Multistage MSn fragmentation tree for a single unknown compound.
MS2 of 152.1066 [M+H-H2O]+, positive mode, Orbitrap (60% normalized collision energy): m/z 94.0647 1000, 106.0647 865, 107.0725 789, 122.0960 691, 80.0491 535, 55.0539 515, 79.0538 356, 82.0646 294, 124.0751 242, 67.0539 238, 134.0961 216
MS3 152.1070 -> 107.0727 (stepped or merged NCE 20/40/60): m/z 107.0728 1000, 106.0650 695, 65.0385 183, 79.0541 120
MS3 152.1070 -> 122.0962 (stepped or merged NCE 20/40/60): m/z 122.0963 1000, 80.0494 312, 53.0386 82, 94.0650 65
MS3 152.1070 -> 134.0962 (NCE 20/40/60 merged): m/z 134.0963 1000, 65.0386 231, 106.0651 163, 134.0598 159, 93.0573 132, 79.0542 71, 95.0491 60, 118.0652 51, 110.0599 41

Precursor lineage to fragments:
C9H14NO+ -(C2H5O)-> C7H9N+
C9H14NO+ -(CH2O)-> C8H12N+
C9H14NO+ -(H2O)-> C9H12N+
Elemental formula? C9H15NO2. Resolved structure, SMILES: O=C(O)C1CC2CCCCN2C1.
